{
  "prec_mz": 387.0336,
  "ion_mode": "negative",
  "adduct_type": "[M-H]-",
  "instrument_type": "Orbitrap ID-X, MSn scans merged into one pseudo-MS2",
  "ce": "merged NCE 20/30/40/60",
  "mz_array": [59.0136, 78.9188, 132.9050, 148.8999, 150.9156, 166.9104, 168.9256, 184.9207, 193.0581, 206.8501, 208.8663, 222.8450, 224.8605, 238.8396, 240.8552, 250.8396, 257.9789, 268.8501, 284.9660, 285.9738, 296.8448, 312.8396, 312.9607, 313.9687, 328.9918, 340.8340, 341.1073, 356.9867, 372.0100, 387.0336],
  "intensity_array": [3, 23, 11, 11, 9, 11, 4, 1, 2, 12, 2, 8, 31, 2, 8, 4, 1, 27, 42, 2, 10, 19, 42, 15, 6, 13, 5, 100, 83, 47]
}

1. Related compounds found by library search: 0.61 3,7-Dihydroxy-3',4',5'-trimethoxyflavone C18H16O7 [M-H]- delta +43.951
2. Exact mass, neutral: 388.0423
3. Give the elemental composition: C18H17BrN2O3
4. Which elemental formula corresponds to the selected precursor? C18H16BrN2O3-
5. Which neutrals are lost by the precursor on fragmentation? CH3 (a methyl radical) to 372.0100
6. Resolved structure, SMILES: COc1cc(Nc2ccnc3ccc(Br)cc23)cc(OC)c1OC
7. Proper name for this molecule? SGC-GAK-1
